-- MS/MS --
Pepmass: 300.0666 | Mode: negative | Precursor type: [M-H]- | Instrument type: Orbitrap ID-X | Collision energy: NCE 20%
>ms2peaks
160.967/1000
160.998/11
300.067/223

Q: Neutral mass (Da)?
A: 301.0749
Q: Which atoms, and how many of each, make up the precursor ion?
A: C13H16Cl2N3O-
Q: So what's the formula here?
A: C13H17Cl2N3O
Q: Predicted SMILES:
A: O=C(Nc1cc(Cl)nc(Cl)c1)NC1CCCCCC1
